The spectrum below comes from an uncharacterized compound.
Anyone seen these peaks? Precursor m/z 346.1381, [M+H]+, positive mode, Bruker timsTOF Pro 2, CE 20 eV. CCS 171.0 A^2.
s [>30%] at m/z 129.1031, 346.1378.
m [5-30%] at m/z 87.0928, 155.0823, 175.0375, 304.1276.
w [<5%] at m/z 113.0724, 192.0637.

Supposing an [M+H]+ ion, M works out to 346.1381 - 1.0073 = 345.1308 Da.
Considering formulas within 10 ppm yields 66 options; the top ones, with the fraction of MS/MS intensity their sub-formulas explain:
C15H18F3N3O3 +2.3 ppm, 100%
C13H15N9O3 +3.0 ppm, 100%
C13H23N5O2S2 +4.4 ppm, 100%
C17H19N3O5 -4.8 ppm, 100%
Same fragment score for C15H18F3N3O3 and C13H15N9O3; reported formula C15H18F3N3O3 (error +2.3 ppm, RDBE 7).
Product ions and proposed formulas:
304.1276 C13H17F3N3O2+, loss of ketene (C2H2O)
192.0637 C8H9F3NO+, loss of C7H10N2O2
175.0375 C8H6F3O+, loss of C7H13N3O2
129.1031 C6H13N2O+, loss of C9H6F3NO2
113.0724 C5H9N2O+, loss of C10H10F3NO2
87.0928 C4H11N2+, loss of C11H8F3NO3
What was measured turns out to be CC(=O)N1CCC(NC(=O)NCc2cccc(OC(F)(F)F)c2)C1, i.e. C15H18F3N3O3.
